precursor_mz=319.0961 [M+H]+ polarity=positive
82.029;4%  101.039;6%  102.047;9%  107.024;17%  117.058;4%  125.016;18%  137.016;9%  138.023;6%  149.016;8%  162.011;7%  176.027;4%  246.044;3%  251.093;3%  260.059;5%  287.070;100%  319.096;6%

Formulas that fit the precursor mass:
C15H15ClN4O2 (+1.5 ppm), C11H16FN4O4P (-1.6 ppm), C12H18F4O3S (-7.7 ppm), C10H17F3N2O4S (+8.5 ppm); 77 CHNOPSFCl formulas within 10 ppm
Which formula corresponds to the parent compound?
C15H15ClN4O2
Annotated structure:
COC(CNc1ncnc2onc(C)c12)c1ccc(Cl)cc1
Which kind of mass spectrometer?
Bruker timsTOF Pro 2
Energy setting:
20/40/60 eV combined
CCS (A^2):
173.3
